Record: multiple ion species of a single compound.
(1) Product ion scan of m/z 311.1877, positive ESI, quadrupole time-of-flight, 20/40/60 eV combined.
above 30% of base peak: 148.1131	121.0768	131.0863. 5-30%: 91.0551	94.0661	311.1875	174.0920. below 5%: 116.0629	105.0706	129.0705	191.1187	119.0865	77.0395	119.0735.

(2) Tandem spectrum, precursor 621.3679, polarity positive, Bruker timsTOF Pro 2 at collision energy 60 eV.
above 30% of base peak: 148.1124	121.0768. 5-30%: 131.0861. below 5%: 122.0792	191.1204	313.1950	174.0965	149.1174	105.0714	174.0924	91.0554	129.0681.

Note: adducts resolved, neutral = 310.1804 from 311.1877 as [M+H]+, 310.1803 from 621.3679 as [2M+H]+.
FORMULA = C18H22N4O
FRAGMENTS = from the [M+H]+ precursor, 148.1131 C10H14N+; 131.0863 C10H11+; 121.0768 C7H9N2+; 94.0661 C6H8N+; 91.0551 C7H7+
SMILES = c1ccc2c(c1)C(C)N(C(=O)NC1CCc3cn[nH]c3C1)CC2
